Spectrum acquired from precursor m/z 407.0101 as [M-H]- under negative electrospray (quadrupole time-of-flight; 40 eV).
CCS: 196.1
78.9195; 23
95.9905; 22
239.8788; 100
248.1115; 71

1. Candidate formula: C14H21BrN2O3S2
2. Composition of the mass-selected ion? C14H20BrN2O3S2-
3. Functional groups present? amide, sulfonamide, thiophene, aryl bromide, long alkyl chain
4. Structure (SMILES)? NS(=O)(=O)c1cc(C(=O)NCC2CCCCCCC2)sc1Br
